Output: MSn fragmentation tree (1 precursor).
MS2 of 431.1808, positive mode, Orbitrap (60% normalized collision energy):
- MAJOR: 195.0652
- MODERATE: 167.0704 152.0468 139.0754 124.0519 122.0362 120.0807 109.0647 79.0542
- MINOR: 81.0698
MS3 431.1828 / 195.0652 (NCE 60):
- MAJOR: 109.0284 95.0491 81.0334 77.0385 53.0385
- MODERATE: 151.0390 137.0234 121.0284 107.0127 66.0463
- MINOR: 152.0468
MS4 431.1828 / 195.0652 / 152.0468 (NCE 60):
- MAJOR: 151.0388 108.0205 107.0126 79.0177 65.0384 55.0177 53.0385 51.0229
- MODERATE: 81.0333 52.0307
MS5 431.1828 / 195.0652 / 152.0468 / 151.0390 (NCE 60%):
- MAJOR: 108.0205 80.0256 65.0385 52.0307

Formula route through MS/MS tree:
C22H27N2O7+, minus C12H16N2O3 gives C10H11O4+, minus C2H3O gives C8H8O3+, minus H gives C8H7O3+
Q: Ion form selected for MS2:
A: [M+H]+
Q: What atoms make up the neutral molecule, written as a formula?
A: C22H26N2O7
Q: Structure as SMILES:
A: COc1cc(C(=O)NCCC(=O)NC(Cc2ccccc2)C(=O)O)cc(OC)c1OC
